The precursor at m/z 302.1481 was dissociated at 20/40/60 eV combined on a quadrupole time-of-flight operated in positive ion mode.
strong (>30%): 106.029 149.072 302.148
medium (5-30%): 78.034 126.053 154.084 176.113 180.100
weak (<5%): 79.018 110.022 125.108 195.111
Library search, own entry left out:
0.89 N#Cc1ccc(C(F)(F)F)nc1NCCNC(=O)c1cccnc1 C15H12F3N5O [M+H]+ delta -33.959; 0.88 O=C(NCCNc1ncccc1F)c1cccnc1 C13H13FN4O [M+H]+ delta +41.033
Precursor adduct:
[M+H]+
Which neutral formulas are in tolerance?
C14H18F3N3O (+2.1 ppm), C14H21F2N3S (-5.3 ppm), C8H21ClFN7O2 (-7.0 ppm); 30 CHNOPSFCl formulas within 10 ppm
From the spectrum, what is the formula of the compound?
C14H18F3N3O
Groups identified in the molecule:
tertiary amine, nitrile, piperazine, furan, trifluoromethyl
2D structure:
CC1(C)CN(CC(F)(F)F)CCN1Cc1ccc(C#N)o1
